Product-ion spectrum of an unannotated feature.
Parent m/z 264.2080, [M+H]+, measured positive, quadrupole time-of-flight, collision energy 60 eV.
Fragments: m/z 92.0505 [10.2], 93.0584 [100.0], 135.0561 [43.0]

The [M+H]+ assignment implies a neutral mass of 264.2080 - 1.0073 = 263.2007 Da.
Searched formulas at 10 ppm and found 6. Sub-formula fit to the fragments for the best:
C12H26FN3O2 -0.7 ppm, 100%
C13H30NO2P -2.6 ppm, 28%
C15H25N3O +3.7 ppm, 100%
C8H22FN9 +9.5 ppm, 65%
Parsimony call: C15H25N3O (+3.7 ppm, RDBE 5) beats C12H26FN3O2, which covers the fragments equally but needs more heteroatom kinds.
Annotated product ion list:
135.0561 C7H7N2O+, loss of C8H19N
93.0584 C6H7N+, loss of C9H19N2O
92.0505 C6H6N+, loss of C9H20N2O
Fragment-to-structure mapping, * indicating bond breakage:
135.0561 *C(=O)NCc1cccnc1
93.0584 *Cc1cccnc1
92.0505 *Cc1cccnc1
Hence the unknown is CC(C)CN(CC(C)C)C(=O)NCc1cccnc1, corresponding to C15H25N3O.
